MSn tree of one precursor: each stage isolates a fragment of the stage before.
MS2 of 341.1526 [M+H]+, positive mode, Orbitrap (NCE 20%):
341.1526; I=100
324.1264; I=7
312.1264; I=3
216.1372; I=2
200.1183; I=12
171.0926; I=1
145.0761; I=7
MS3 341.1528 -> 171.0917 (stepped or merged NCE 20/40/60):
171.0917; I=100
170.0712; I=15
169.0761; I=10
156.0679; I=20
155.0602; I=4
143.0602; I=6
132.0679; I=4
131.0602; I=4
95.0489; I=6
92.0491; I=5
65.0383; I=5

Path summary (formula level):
C19H22ClN4+ -(C8H11ClN2)-> C11H11N2+
{"formula": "C19H21ClN4", "name": "Liproxstatin-1", "smiles": "Clc1cccc(CN=C2Nc3ccccc3NC23CCNCC3)c1"}
